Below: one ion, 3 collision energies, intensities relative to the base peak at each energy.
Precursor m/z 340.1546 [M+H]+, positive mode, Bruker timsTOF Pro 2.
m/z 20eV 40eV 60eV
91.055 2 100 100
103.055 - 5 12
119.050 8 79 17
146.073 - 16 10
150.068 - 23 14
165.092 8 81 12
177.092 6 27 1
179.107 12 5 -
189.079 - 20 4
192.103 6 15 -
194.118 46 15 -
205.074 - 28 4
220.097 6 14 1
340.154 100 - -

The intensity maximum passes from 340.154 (C20H22NO4+) at low energy to 91.055 (C7H7+) at high energy.
Q: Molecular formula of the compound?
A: C20H21NO4
Q: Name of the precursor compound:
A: 2-(2,3-dihydro-1-benzofuran-2-carbonyl)-6,7-dimethoxy-1,2,3,4-tetrahydroisoquinoline
Q: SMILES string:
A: COc1cc2c(cc1OC)CN(C(=O)C1Cc3ccccc3O1)CC2
